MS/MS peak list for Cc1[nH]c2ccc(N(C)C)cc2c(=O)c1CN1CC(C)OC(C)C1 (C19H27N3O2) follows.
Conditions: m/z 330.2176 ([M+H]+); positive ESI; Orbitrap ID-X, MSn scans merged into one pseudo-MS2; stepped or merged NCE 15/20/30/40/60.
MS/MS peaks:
(84.080,4)|(143.073,13)|(144.081,8)|(161.107,7)|(171.068,3)|(171.092,10)|(172.099,5)|(186.115,3)|(187.123,32)|(199.087,35)|(200.094,19)|(215.118,100)
